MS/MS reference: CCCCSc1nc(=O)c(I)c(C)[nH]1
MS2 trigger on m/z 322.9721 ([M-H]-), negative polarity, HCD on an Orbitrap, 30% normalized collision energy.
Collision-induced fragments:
MEDIUM (5 to 30%): [57.9750, 266.9076, 322.9701]
LARGE (over 30%): [126.9040]
